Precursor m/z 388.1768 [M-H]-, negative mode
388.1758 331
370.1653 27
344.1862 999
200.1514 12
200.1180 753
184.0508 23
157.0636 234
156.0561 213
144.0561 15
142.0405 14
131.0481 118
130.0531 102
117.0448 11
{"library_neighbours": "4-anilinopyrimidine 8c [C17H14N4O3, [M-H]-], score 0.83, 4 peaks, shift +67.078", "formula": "C22H23N5O2", "fragments": "344.1862 C21H22N5-; 130.0531 C8H6N2-", "smiles": "O=C(O)c1ccccc1Nc1ccnc(Nc2ccc(N3CCCCC3)cc2)n1", "instrument": "Orbitrap ID-X, MSn scans merged into one pseudo-MS2", "collision_energy": "merged NCE 20/30/40/60"}
